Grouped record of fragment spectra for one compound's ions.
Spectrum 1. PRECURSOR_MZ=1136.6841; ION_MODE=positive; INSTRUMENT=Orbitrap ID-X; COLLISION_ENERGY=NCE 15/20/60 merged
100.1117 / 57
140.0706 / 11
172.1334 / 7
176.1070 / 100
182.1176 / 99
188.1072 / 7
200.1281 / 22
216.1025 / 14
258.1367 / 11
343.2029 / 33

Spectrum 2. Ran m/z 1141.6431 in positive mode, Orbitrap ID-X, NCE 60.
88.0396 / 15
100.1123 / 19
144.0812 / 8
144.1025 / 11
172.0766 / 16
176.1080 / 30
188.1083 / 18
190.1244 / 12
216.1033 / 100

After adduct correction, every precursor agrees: 1118.6503 from 1136.6841 as [M+NH4]+; 1118.6539 from 1141.6431 as [M+Na]+.
formula: C60H90N6O14
fragments: from the [M+Na]+ precursor, 176.1080 C11H14NO+, 144.0812 C10H10N+
smiles: CC(C)CC1C(=O)OC(Cc2ccc(N3CCOCC3)cc2)C(=O)N(C)C(CC(C)C)C(=O)OC(C)C(=O)N(C)C(CC(C)C)C(=O)OC(Cc2ccc(N3CCOCC3)cc2)C(=O)N(C)C(CC(C)C)C(=O)OC(C)C(=O)N1C
name: Emodepside
